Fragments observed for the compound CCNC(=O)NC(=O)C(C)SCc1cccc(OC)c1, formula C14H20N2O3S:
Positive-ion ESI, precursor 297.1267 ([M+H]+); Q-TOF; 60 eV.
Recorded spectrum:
77.040,21.6 C6H5+
78.048,25.6 C6H6+
91.055,100.0 C7H7+
106.042,14.3 C7H6O+
115.055,2.6
121.066,81.3 C8H9O+
CCS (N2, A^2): 161.2
